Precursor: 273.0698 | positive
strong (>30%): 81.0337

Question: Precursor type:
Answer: [M+H]+
Question: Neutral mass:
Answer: 272.0619
Question: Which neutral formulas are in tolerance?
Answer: C14H12N2O2S (+2.1 ppm), C9H13ClN6S (+5.3 ppm), C11H10F2N2O4 (+6.1 ppm); 39 CHNOPSFCl formulas within 10 ppm
Question: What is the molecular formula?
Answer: C14H12N2O2S
Question: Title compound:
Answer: 3-[(furan-2-yl)methyl]-2-(methylsulfanyl)-3,4-dihydroquinazolin-4-one
Question: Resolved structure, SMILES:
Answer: CSc1nc2ccccc2c(=O)n1Cc1ccco1
Question: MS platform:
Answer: Bruker timsTOF Pro 2
Question: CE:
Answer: 60 eV
Question: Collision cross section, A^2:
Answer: 156.0
